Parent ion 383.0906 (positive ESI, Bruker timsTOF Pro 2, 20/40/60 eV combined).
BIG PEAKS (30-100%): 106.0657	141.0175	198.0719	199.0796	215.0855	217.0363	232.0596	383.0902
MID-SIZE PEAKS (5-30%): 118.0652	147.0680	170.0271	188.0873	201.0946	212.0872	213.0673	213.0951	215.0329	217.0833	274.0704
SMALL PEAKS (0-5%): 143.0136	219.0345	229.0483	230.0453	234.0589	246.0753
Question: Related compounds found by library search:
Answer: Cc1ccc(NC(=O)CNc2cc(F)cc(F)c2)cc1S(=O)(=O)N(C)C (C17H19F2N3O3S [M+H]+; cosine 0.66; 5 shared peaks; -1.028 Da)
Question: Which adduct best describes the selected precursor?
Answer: [M+H]+
Question: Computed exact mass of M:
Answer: 382.0821
Question: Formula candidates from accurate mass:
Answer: C14H24Cl2F3O2P (-2.6 ppm), C17H19FN2O3S2 (+3.2 ppm), C12H17F3N6OS2 (-6.3 ppm); 183 CHNOPSFCl formulas within 10 ppm
Question: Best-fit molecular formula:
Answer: C17H19FN2O3S2
Question: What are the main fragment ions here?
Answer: 274.0704 C15H13FNOS+, 232.0596 C13H11FNS+, 147.0680 C9H9NO+, 141.0175 C7H6FS+, 106.0657 C7H8N+
Question: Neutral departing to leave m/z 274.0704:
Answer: C2H7NO2S
Question: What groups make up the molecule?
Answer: amide; sulfonamide; thioether; benzene ring; aryl fluoride
Question: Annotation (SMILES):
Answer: Cc1ccc(NC(=O)CSc2ccccc2F)cc1S(=O)(=O)N(C)C
Question: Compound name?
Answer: N-[3-(dimethylsulfamoyl)-4-methylphenyl]-2-[(2-fluorophenyl)sulfanyl]acetamide
